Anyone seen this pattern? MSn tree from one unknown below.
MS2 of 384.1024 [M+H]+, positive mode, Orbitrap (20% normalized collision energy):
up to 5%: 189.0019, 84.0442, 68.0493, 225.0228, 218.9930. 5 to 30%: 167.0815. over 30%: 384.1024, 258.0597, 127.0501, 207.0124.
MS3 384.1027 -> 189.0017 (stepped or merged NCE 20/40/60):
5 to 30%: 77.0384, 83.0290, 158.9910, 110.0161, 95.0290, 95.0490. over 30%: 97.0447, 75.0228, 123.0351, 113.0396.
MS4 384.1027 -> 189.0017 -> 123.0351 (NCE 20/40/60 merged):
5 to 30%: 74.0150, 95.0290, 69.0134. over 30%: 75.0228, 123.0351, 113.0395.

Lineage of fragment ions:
C16H19FN3O5S+ -(C9H13N3O2)-> C7H6FO3S+
{"formula": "C16H18FN3O5S", "smiles": "COc1cncc(OC2CCN(S(=O)(=O)c3cc(F)ccc3OC)C2)n1"}
